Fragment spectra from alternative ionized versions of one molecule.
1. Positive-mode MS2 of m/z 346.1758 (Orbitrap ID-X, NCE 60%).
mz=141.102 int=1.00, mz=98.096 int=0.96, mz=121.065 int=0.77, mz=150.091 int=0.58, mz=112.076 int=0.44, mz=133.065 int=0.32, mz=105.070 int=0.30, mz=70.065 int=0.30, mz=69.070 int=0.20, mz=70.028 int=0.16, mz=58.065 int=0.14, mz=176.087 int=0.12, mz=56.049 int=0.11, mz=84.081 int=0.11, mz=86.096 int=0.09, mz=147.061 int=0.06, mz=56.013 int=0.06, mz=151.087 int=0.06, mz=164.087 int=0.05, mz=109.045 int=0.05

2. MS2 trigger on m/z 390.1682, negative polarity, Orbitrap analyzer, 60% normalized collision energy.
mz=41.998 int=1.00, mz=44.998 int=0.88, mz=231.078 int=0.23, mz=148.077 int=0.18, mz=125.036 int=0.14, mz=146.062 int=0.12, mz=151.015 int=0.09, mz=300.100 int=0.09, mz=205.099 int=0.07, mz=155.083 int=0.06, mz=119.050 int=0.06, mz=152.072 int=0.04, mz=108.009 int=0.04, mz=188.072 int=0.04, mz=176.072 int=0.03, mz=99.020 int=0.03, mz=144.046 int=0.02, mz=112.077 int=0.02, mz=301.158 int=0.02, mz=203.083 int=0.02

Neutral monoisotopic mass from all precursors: 345.1685 from 346.1758 as [M+H]+; 345.1700 from 390.1682 as [M+HCOO]-.
formula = C18H23N3O4
fragments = from the [M+HCOO]- precursor, 231.078 C12H11N2O3-, 148.077 C9H10NO-, 146.062 C9H8NO-, 125.036 C5H5N2O2-, 41.998 CNO-
smiles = CCC1(CC)NC(=O)N(CC(=O)N2CCc3ccc(O)cc3C2)C1=O
